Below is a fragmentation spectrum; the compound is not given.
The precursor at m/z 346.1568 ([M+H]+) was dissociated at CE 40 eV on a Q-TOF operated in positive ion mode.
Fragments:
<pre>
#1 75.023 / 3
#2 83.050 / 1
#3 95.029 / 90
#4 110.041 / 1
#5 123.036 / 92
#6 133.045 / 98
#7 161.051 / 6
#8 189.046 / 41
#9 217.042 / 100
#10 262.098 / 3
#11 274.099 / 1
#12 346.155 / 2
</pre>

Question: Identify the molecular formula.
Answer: C18H20FN3O3
Question: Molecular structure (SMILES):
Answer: CCN(CC1CCOC1)C(=O)c1ccc(=O)n(-c2ccc(F)cc2)n1
